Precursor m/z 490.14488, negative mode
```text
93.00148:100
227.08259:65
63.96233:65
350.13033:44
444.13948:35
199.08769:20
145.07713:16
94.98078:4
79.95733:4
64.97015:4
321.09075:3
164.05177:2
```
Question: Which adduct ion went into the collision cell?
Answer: [M+HCOO]-
Question: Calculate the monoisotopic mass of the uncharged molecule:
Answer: 445.1472
Question: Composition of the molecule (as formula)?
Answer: C22H24FN3O4S
Question: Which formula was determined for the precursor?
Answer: C23H25FN3O6S-
Question: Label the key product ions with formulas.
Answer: 227.08259 C13H11N2O2-; 93.00148 C2H5O2S-; 63.96233 O2S-
Question: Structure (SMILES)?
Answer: CCS(=O)(=O)N1CCCc2cc(NC(=O)C3CC(=O)N(c4ccc(F)cc4)C3)ccc21
Question: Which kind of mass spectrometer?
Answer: Orbitrap ID-X, MSn scans merged into one pseudo-MS2
Question: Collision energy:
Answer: NCE 15/20/40/60 merged
